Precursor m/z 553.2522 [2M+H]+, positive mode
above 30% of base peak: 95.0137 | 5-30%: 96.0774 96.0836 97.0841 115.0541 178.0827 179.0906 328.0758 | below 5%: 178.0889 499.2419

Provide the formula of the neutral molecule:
C13H16N4O3
Annotate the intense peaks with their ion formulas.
95.0137 C5H3O2+
Functional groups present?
amide; alcohol; piperidine; furan
Inferred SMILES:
n1nccn1CC1(O)CCCN(C(=O)c2ccoc2)C1
MS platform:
Bruker timsTOF Pro 2
CE:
60 eV
Collision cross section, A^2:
210.8
